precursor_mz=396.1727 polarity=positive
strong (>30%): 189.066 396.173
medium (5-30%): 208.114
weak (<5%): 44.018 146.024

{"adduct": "[M+H]+", "neutral_mass": "395.1645", "formula": "C22H22FN3O3", "class": "Organic oxygen compounds > Organooxygen compounds > Carbonyl compounds", "name": "Ketanserin", "smiles": "O=C(c1ccc(F)cc1)C1CCN(CCn2c(=O)[nH]c3ccccc3c2=O)CC1", "instrument": "Orbitrap ID-X", "collision_energy": "20% (normalized)"}
